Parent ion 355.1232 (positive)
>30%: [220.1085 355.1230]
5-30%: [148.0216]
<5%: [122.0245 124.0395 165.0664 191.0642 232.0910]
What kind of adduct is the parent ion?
[M+H]+
Candidate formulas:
C13H21F3N4S2 (-0.1 ppm), C14H21ClF2N2O4 (+0.4 ppm), C18H18N4O2S (+2.5 ppm), C11H21ClFN6O2P (+6.5 ppm), C15H24F2O3S2 (+6.9 ppm); 95 CHNOPSFCl formulas within 10 ppm
Top-ranked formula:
C18H18N4O2S
What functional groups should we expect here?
amide; tertiary amine; benzene ring; pyridine; piperazine; thiazole
Which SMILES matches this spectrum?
O=C(c1cncc(O)c1)N1CCN(Cc2nc3ccccc3s2)CC1
Instrument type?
Bruker timsTOF Pro 2
Which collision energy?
20 eV
Collision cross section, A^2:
187.6
